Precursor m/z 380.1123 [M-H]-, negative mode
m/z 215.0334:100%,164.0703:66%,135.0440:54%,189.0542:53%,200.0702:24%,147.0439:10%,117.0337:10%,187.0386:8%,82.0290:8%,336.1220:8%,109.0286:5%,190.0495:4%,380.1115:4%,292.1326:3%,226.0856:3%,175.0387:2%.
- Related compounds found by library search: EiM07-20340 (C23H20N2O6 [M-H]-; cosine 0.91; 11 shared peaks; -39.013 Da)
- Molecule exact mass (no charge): 381.1212
- From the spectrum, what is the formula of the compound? C21H19NO6
- What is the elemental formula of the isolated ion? C21H18NO6-
- Ontology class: Organic acids and derivatives > Carboxylic acids and derivatives
- Compound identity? EiM07-28439
- SMILES: Cc1c(CC(=O)NC(Cc2ccccc2)C(=O)O)c(=O)oc2cc(O)ccc12
- Instrument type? Orbitrap ID-X
- CE: NCE 30
